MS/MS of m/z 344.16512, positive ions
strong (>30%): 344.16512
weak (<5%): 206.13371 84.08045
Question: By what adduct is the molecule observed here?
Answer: [M+H]+
Question: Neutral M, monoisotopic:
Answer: 343.1584
Question: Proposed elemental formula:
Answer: C20H22FNO3
Question: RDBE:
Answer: 10
Question: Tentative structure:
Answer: c1cc(F)ccc1C1CCN(C)CC1COc1ccc2c(c1)OCO2
Question: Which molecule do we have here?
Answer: N-Methylparoxetine
Question: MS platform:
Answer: Orbitrap ID-X
Question: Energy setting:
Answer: 20% (normalized)
